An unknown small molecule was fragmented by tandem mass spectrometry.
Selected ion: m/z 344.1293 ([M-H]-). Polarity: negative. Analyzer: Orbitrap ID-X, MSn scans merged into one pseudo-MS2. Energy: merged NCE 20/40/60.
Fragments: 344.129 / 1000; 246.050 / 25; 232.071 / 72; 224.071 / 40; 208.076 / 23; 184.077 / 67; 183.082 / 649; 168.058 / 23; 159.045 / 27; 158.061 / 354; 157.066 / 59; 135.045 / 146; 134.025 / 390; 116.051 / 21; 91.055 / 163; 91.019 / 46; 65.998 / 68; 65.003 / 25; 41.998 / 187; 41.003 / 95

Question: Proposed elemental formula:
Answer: C22H19NO3
Question: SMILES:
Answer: c1cc(NC(=O)c2cccc(C)c2)cc(OC(=O)c2cccc(C)c2)c1
